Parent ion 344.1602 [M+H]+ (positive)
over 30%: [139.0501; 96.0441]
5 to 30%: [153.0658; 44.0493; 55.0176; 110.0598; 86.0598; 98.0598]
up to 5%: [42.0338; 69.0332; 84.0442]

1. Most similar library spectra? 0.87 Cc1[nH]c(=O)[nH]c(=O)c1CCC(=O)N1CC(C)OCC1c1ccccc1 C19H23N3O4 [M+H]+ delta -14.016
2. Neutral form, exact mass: 343.1532
3. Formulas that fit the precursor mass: C18H21N3O4 (-0.8 ppm), C13H21F4N3O3 (+3.0 ppm), C19H22FN3S (+3.1 ppm); 25 CHNOPSFCl formulas within 5 ppm
4. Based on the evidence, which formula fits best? C18H21N3O4
5. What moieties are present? amide; benzene ring; morpholine; pyrimidine
6. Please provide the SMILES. Cc1[nH]c(=O)[nH]c(=O)c1CCC(=O)N1CCOCC1c1ccccc1
7. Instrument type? Orbitrap ID-X
8. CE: 60% (normalized)
